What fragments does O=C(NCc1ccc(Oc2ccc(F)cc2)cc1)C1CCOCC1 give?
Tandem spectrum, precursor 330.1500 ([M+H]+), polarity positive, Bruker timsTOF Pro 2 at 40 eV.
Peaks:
152.0627 / 40, 153.0704 / 125 = C12H9+, 171.0610 / 21 = C12H8F+, 173.0768 / 145 = C12H10F+, 201.0720 / 999 = C13H10FO+
